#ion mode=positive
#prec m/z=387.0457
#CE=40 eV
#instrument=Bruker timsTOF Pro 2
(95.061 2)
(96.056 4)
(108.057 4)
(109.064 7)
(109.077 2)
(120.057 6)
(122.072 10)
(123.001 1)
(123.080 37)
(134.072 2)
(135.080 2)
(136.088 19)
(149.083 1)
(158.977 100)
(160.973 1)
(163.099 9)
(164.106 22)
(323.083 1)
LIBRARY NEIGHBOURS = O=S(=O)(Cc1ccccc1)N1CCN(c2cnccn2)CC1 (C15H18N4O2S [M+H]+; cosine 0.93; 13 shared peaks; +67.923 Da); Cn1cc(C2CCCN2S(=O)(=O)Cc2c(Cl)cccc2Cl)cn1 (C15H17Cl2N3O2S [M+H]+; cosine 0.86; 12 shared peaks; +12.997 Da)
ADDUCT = [M+H]+
CANDIDATE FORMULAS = C18H8F6O3 (+1.7 ppm), C15H16Cl2N4O2S (+3.4 ppm), C9H14F4N2O8S (-5.9 ppm), C12H16F2N2O6S2 (-8.7 ppm); 226 CHNOPSFCl formulas within 10 ppm
FORMULA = C15H16Cl2N4O2S
FRAGMENTS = 163.099 C8H11N4+; 136.088 C7H10N3+; 122.072 C6H8N3+
SMILES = O=S(=O)(Cc1c(Cl)cccc1Cl)N1CCN(c2cnccn2)CC1
NAME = 2-{4-[(2,6-dichlorophenyl)methanesulfonyl]piperazin-1-yl}pyrazine
